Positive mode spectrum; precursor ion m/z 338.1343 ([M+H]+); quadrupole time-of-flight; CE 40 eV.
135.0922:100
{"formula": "C16H20FN3O2S", "fragments": "135.0922 C8H11N2+", "groups": "sulfonamide; benzene ring; imidazole; aryl fluoride", "smiles": "N(C)(Cc1cn2c(n1)CCCC2)S(=O)(=O)c1cccc(F)c1C"}
